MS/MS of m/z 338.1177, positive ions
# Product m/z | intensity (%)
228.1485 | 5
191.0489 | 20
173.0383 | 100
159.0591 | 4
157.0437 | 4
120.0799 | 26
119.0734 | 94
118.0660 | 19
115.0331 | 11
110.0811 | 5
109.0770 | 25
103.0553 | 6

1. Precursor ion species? [M+H]+
2. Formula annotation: C15H19N3O4S
3. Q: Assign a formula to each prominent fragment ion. 119.0734 C8H9N+, 118.0660 C8H8N+, 115.0331 C4H7N2S+, 109.0770 C6H9N2+, 103.0553 C8H7+
4. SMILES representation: CCn1cc(S(=O)(=O)NC(Cc2ccccc2)C(=O)O)nc1C
5. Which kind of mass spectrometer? Bruker timsTOF Pro 2
6. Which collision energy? 40 eV
7. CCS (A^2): 177.5
